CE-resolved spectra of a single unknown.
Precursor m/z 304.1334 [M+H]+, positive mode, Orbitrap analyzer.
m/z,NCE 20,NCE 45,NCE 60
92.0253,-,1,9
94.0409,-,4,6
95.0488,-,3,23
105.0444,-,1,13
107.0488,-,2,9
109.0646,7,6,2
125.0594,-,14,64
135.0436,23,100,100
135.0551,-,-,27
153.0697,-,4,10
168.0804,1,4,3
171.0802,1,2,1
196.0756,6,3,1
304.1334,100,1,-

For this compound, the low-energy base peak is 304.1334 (C20H18NO2+) and the high-energy base peak is 135.0436 (C8H7O2+).
fragments	135.0436 C8H7O2+, 95.0488 C6H7O+
formula	C20H17NO2
smiles	COc1cccc(C(=O)Nc2cccc(-c3ccccc3)c2)c1
